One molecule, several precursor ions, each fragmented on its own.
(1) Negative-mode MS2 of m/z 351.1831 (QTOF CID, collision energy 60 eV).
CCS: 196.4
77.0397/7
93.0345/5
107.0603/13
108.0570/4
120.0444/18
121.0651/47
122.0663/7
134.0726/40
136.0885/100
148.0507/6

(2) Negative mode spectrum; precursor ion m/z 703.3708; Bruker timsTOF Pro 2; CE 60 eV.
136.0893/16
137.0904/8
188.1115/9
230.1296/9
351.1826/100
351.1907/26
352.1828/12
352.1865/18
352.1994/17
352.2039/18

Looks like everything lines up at 352.1904 from 351.1831 as [M-H]-; 352.1890 from 703.3708 as [2M-H]- neutral.
FORMULA	C20H24N4O2
FRAGMENTS	from the [M-H]- precursor, 136.0885 C7H10N3-; 134.0726 C7H8N3-; 120.0444 C7H6NO-; 107.0603 C6H7N2-; 77.0397 C6H5-
SMILES	Cn1nc2c(c1NC(=O)C1CCN(C(=O)c3ccccc3)CC1)CCC2
